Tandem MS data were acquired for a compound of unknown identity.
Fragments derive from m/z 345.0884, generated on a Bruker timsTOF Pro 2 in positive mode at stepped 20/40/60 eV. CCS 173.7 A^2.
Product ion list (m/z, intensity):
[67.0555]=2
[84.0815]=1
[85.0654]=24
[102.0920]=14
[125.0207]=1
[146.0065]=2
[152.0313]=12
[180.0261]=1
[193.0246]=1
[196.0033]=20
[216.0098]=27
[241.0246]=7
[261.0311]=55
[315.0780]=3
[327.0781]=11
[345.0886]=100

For [M+H]+ the neutral molecule weighs 345.0884 - 1.0073 = 344.0811.
Only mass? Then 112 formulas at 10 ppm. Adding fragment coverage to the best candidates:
C9H15ClF2N6O4 0.0 ppm, 64%
C17H13FN2O5 +0.8 ppm, 68%
C9H14F6N2O5 +1.3 ppm, 69%
C14H18Cl2N4O2 +1.3 ppm, 53%
C15H15F3N2O2S +1.4 ppm, 77%
Taking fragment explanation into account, C15H15F3N2O2S ranks highest (+1.4 ppm; RDBE 8).
Main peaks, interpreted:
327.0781 C15H14F3N2OS+, loss of water (H2O)
261.0311 C10H8F3N2OS+, loss of C5H8O
241.0246 C10H7F2N2OS+, loss of C5H9FO
216.0098 C9H5F3NS+, loss of C6H11NO2
102.0920 C5H12NO+, loss of C10H4F3NOS
85.0654 C5H9O+, loss of C10H7F3N2OS
Rough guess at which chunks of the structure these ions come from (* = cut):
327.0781 *CCC(CC*)NC(=O)CSc1ccc(C#N)c(C(F)(F)F)c1
261.0311 *NC(=O)CSc1ccc(C#N)c(C(F)(F)F)c1
216.0098 *CSc1ccc(C#N)c(C(F)(F)F)c1
102.0920 *NC1CCOCC1
Confirmed: N#Cc1ccc(SCC(=O)NC2CCOCC2)cc1C(F)(F)F (C15H15F3N2O2S).
